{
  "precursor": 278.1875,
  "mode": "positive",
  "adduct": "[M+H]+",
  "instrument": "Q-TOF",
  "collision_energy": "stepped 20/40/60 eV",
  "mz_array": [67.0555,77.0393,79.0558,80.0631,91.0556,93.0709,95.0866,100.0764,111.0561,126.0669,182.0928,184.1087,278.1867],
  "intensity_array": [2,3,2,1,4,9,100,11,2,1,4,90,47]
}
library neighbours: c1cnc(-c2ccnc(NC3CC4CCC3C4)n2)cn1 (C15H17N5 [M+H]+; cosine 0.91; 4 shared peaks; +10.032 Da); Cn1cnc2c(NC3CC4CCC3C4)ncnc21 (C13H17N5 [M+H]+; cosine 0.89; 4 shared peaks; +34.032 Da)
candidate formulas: C13H28NO3P (-1.6 ppm), C15H23N3O2 (+4.3 ppm), C12H27N3O2S (-7.8 ppm), C10H21F2N7 (-8.8 ppm), C8H20FN9O (+9.9 ppm); 9 CHNOPSFCl formulas within 10 ppm
formula: C15H23N3O2
fragments: 184.1087 C8H14N3O2+, 182.0928 C8H12N3O2+, 100.0764 C5H10NO+, 95.0866 C7H11+, 93.0709 C7H9+
diagnostic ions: 100.0764 = methylene-morpholinium
smiles: N1(CC2=CCCCC2)CC(C)OC(c2nc(C)no2)C1
